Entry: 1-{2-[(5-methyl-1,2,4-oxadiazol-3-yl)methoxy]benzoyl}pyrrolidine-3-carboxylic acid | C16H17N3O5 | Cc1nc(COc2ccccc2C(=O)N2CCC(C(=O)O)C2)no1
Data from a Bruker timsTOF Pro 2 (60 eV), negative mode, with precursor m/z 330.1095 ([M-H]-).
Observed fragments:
strong (>30%): 136.041 118.030 93.035
medium (5-30%): 190.090 190.085 91.019 83.024
weak (<5%): 149.051 114.057
